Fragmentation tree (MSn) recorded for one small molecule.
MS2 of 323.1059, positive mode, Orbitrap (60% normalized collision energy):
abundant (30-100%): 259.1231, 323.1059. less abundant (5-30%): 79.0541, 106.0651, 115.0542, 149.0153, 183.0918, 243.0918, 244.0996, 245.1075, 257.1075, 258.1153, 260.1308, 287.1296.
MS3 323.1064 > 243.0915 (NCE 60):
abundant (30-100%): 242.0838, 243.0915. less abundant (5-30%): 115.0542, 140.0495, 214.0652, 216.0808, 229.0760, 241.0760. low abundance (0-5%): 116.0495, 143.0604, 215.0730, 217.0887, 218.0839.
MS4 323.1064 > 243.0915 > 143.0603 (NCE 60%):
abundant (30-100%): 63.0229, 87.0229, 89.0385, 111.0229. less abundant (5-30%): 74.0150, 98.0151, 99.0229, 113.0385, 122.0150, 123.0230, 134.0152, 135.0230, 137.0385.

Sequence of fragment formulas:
C18H16ClN4+ -(CH5ClN2)-> C17H11N2+
Adduct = [M+H]+
Formula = C18H15ClN4
Smiles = N1c2cc(Cl)c(C)cc2N(C)c2nnc(-c3ccccc3)cc21
